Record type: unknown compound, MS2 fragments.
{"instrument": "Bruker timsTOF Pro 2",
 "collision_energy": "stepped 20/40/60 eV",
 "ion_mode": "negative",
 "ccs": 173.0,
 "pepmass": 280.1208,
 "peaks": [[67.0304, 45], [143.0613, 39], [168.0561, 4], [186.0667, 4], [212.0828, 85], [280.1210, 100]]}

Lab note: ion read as [M-H]-, so M = 280.1208 + 1.0073 = 281.1281 Da.
Mass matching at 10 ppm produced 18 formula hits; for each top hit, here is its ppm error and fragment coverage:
C7H17ClFN9 +0.5 ppm, 98%
C15H15N5O +1.5 ppm, 100%
C8H20N5O4P +9.9 ppm, 100%
Candidate C15H15N5O preferred (+1.5 ppm, RDBE 11); candidates such as C8H20N5O4P achieve the same coverage only with more heteroatom kinds.
Product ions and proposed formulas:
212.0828 C12H10N3O-, loss of C3H4N2
186.0667 C10H8N3O-, loss of C5H6N2
168.0561 C10H6N3-, loss of C5H8N2O
143.0613 C9H7N2-, loss of C6H7N3O
67.0304 C3H3N2-, loss of C12H11N3O
Bond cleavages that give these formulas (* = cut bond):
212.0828 *CCNC(=O)c1cc(-c2ccccc2)[nH]n1
186.0667 *NC(=O)c1cc(-c2ccccc2)[nH]n1
143.0613 *c1cc(-c2ccccc2)[nH]n1
67.0304 *n1ccnc1
Answer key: N-[2-(1H-imidazol-1-yl)ethyl]-5-phenyl-1H-pyrazole-3-carboxamide (C15H15N5O); SMILES O=C(NCCn1ccnc1)c1cc(-c2ccccc2)[nH]n1
